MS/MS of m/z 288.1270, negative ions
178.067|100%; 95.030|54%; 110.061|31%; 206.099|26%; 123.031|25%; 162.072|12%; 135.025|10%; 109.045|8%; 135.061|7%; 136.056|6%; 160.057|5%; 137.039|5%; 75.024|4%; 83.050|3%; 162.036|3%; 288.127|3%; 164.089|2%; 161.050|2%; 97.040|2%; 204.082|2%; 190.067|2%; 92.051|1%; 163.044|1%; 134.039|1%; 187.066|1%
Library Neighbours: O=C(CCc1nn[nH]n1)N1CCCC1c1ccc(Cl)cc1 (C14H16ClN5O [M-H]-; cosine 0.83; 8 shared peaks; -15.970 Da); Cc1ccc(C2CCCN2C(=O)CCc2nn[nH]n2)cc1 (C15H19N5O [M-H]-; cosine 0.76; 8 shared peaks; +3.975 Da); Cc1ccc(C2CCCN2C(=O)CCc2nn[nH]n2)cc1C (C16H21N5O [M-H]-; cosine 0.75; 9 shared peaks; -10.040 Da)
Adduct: [M-H]-
Candidate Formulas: C14H16FN5O (+1.3 ppm), C17H15N5 (+5.3 ppm), C15H25Cl2N (-7.4 ppm), C8H21ClFN5O3 (+8.9 ppm), C10H22ClF2N3O2 (-8.9 ppm); 22 CHNOPSFCl formulas within 10 ppm
Formula: C14H16FN5O
Precursor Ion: C14H15FN5O-
Smiles: O=C(CCc1nn[nH]n1)N1CCCC1c1cccc(F)c1
Name: 1-[2-(3-fluorophenyl)pyrrolidin-1-yl]-3-(2H-1,2,3,4-tetrazol-5-yl)propan-1-one
Instrument: Bruker timsTOF Pro 2
Collision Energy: 40 eV
Ccs: 166.4
